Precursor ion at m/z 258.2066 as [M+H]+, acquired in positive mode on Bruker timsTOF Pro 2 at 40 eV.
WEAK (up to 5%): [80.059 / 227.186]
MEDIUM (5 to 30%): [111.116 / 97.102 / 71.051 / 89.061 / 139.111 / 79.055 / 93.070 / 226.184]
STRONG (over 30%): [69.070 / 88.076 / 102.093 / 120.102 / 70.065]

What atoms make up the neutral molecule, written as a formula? C14H27NO3
Give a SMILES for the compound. C(C(O)COC)N(C)C(=O)CC1CCCCCC1
